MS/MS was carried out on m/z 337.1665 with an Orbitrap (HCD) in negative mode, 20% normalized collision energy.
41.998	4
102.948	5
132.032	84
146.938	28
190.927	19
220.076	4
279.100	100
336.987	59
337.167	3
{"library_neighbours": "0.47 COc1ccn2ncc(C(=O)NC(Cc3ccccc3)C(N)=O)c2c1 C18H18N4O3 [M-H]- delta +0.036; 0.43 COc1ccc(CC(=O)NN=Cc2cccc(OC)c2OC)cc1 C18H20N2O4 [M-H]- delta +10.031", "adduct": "[M-H]-", "neutral_mass": "338.1743", "formula": "C19H22N4O2", "fragments": "279.100 C16H13N3O2-; 132.032 C7H4N2O-; 41.998 CNO-"}
